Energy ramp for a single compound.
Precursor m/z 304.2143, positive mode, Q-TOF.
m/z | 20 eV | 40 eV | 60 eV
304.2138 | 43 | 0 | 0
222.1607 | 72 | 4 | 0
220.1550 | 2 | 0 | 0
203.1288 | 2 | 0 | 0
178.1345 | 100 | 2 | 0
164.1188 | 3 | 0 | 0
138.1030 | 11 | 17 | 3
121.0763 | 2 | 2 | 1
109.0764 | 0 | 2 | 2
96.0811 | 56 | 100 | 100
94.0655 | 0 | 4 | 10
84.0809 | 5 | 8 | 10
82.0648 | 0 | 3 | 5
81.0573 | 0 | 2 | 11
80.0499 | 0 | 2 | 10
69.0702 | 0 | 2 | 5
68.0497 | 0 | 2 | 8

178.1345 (C10H16N3+) dominates at low energy and 96.0811 (C6H10N+) at high energy.
What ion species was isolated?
[M+H]+
List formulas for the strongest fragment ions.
222.1607 C12H20N3O+, 178.1345 C10H16N3+, 138.1030 C7H12N3+, 96.0811 C6H10N+, 84.0809 C5H10N+, 81.0573 C5H7N+
Provide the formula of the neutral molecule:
C16H25N5O
Identity:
3-({2-[(4-methyl-1H-pyrazol-1-yl)methyl]pyrrolidin-1-yl}methyl)-5-(2-methylpropyl)-1,2,4-oxadiazole
Report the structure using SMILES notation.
Cc1cnn(CC2CCCN2Cc2noc(CC(C)C)n2)c1
